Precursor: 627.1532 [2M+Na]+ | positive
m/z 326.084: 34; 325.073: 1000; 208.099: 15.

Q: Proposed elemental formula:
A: C16H15ClN2O2
Q: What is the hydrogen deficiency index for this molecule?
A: 10
Q: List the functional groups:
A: amide; alcohol; benzene ring; pyridine; aryl chloride
Q: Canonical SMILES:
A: O=C(NC1C=CC(CO)C1)c1cc(Cl)cc2cccnc12
Q: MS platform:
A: Bruker timsTOF Pro 2
Q: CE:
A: 60 eV
Q: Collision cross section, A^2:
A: 232.4
